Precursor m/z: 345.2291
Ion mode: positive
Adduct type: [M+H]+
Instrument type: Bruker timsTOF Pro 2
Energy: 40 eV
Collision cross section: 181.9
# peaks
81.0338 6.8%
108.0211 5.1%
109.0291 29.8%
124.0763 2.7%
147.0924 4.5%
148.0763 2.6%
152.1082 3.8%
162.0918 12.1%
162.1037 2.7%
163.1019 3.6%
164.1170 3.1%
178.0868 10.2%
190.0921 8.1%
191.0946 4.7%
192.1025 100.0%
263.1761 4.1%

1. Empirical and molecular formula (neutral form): C19H28N4O2
2. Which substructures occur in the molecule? amide, tertiary amine, pyrrolidine, furan, pyrazole
3. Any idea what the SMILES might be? CCN(CC)Cc1ccc(C(=O)N2CCCC2Cn2cc(C)cn2)o1
